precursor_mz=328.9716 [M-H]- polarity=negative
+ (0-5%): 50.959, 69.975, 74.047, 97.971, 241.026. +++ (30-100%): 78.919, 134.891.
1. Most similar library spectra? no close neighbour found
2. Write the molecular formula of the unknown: C10H11BrN4O2S
3. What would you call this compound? N-[(4-bromo-3-methoxy-1,2-thiazol-5-yl)methyl]-5-cyclopropyl-1,3,4-oxadiazol-2-amine
4. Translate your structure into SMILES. COc1nsc(CNc2nnc(C3CC3)o2)c1Br
5. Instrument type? Bruker timsTOF Pro 2
6. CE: 60 eV
7. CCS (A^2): 169.6
